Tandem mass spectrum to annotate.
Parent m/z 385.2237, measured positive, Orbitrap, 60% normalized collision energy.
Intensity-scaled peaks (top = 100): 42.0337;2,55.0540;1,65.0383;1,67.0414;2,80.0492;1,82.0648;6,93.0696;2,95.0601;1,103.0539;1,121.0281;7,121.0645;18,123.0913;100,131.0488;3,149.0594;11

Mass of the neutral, [M+H]+ basis: 385.2237 - 1.0073 = 384.2164 Da
Mass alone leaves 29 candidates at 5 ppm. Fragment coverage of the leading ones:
C21H28N4O3 +0.7 ppm, 100%
C18H29FN4O4 -2.2 ppm, 100%
C16H29ClN8O +3.0 ppm, 100%
Tied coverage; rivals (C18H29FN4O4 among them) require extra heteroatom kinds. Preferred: C21H28N4O3, +0.7 ppm, RDBE 10.
Peak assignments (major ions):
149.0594 C9H9O2+, loss of C12H20N4O
123.0913 C7H11N2+, loss of C14H18N2O3
121.0645 C8H9O+, loss of C13H20N4O2
121.0281 C7H5O2+, loss of C14H24N4O
82.0648 C5H8N+, loss of C16H21N3O3
Rough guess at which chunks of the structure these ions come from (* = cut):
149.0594 *C(=O)c1ccccc1OCC
123.0913 *C(C)c1cn(C)nc1C
121.0645 *c1ccccc1OCC
121.0281 *Oc1ccccc1C(*)=O
Hence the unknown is CCOc1ccccc1C(=O)N1CCCC1C(=O)NC(C)c1cn(C)nc1C, corresponding to C21H28N4O3.
